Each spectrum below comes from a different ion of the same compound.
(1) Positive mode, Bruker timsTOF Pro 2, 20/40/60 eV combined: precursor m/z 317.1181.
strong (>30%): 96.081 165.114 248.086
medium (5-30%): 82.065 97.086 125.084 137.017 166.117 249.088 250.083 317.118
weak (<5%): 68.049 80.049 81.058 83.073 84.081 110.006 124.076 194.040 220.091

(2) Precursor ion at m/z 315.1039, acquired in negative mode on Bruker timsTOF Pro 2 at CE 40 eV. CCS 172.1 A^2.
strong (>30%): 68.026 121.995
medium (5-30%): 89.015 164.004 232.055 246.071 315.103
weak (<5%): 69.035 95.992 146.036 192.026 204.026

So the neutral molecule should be 316.1108 from 317.1181 as [M+H]+; 316.1112 from 315.1039 as [M-H]-.
{"formula": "C14H16N6OS", "fragments": "from the [M-H]- precursor, 246.071 C12H12N3OS-; 232.055 C11H10N3OS-; 121.995 C5H2N2S-; 89.015 C5HN2-; 68.026 C2H2N3-", "smiles": "N#Cc1ccsc1NC(=O)CN1CCCC1Cn1cncn1"}
